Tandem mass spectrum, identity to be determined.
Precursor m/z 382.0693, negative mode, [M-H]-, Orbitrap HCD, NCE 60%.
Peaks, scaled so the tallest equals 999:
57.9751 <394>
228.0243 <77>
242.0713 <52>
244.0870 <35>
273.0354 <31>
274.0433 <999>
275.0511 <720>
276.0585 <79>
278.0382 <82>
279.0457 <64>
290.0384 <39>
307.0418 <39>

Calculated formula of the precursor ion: C19H16N3O2S2-. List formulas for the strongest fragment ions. 274.0433 C16H8N3S-. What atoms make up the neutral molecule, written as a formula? C19H17N3O2S2. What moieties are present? aniline nitrogen, benzene ring, pyridine, thiazole. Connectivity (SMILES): CC(C)S(=O)(=O)c1ccc2nccc(Nc3ccc4scnc4c3)c2c1.
